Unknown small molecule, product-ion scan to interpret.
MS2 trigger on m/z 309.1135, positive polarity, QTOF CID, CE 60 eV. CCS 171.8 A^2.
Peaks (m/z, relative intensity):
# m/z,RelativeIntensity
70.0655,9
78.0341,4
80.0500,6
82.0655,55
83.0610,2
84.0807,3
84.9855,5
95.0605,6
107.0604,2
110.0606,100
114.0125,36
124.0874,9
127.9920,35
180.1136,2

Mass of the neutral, [M+H]+ basis: 309.1135 - 1.0073 = 308.1062 Da
Taking C12H16N6O2S from the 50 candidates at 10 ppm (+2.2 ppm error, RDBE 8).
Can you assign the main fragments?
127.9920 C3H2N3OS+, loss of C9H15N3O
124.0874 C6H10N3+, loss of C6H7N3O2S
114.0125 C3H4N3S+, loss of C9H13N3O2
110.0606 C6H8NO+, loss of C6H9N5OS
95.0605 C5H7N2+, loss of C7H10N4O2S
84.9855 C2HN2S+, loss of C10H16N4O2
82.0655 C5H8N+, loss of C7H9N5O2S
80.0500 C5H6N+, loss of C7H11N5O2S
70.0655 C4H8N+, loss of C8H9N5O2S; pyrrolinium (proline/pyrrolidine immonium)
Substructures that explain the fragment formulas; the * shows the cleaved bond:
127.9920 *C(=O)Nc1nncs1
110.0606 *C(=O)CN1CCCC1*
84.9855 *c1nncs1
82.0655 *CN1CCCC1*
The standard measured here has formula C12H16N6O2S and structure CCc1nc(C2CCCN2CC(=O)Nc2nncs2)no1.
